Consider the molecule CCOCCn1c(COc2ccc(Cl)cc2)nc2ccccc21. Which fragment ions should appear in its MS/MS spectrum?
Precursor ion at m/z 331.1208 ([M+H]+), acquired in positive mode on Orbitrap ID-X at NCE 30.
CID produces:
(331.1214 21) (C18H20ClN2O2+)
(203.1180 6) (C12H15N2O+)
(175.0865 9) (C10H11N2O+)
(160.0993 86) (C10H12N2+)
(159.0915 4) (C10H11N2+)
(132.0679 100) (C8H8N2+)
(118.0647 3)
